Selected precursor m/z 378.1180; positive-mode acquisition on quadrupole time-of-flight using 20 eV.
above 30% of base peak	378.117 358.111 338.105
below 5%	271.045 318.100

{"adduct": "[M+H]+", "neutral_mass": "377.1100", "candidate_formulas": "C13H26Cl2FN3O2S (+0.1 ppm), C17H14F3N5O2 (+2.0 ppm), C9H21F2N7O3S2 (-2.2 ppm), C13H28ClNO5S2 (+2.6 ppm); 120 CHNOPSFCl formulas within 10 ppm", "formula": "C17H14F3N5O2", "fragments": "358.111 C17H14F2N5O2+, 338.105 C17H13FN5O2+", "smiles": "c1cc(OC)nnc1-n1ncc(C(=O)Nc2cccc(C)c2)c1C(F)(F)F", "name": "1-(6-methoxypyridazin-3-yl)-N-(3-methylphenyl)-5-(trifluoromethyl)-1H-pyrazole-4-carboxamide"}
